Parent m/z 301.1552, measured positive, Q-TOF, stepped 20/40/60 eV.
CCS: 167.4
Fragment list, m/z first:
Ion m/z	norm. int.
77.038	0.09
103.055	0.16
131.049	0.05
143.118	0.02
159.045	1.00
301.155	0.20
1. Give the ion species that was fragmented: [M+H]+
2. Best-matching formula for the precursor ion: C17H21N2O3+
3. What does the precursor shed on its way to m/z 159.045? C7H14N2O
4. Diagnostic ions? 77.038 = phenyl
5. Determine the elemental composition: C17H20N2O3
6. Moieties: amide, tertiary amine, benzene ring, morpholine, pyrrolidine, furan
7. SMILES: Cc1oc2ccccc2c1C(=O)N1CC2OCCN(C)C2C1
